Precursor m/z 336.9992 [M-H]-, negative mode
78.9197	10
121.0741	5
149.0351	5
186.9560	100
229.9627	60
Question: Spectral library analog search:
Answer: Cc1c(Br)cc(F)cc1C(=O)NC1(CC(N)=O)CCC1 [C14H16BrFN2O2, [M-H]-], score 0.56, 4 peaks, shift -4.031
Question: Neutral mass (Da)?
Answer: 338.0066
Question: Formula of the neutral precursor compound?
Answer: C14H12BrFN2O2
Question: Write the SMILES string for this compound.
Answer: O=C(Cc1cc(F)ccc1Br)NCc1ccc(O)nc1
Question: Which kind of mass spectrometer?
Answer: Bruker timsTOF Pro 2
Question: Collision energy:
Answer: 20 eV
Question: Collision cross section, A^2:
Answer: 178.1
